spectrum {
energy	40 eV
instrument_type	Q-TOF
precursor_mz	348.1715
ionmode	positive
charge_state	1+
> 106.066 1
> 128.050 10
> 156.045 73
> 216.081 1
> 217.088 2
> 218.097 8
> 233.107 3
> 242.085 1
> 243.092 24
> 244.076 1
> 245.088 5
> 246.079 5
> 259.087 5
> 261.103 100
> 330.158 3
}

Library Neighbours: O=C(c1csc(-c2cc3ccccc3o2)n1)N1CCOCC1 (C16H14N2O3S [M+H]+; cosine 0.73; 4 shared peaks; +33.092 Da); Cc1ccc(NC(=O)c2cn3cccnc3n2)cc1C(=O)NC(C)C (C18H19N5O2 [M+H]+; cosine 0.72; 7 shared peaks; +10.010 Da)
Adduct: [M+H]+
Candidate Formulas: C16H24F3N3S (-0.2 ppm), C21H21N3O2 (+2.4 ppm), C13H25F4N3OS (-3.5 ppm), C12H24F3N3O5 (-7.4 ppm), C14H26FN5S2 (+8.2 ppm); 52 CHNOPSFCl formulas within 10 ppm
Formula: C21H21N3O2
Fragments: 261.103 C17H13N2O+; 259.087 C17H11N2O+; 246.079 C16H10N2O+; 243.092 C17H11N2+; 156.045 C10H6NO+; 128.050 C9H6N+
Smiles: O=C(Nc1cccc(CN2CCOCC2)c1)c1cccc2cccnc12
Name: N-{3-[(morpholin-4-yl)methyl]phenyl}quinoline-8-carboxamide
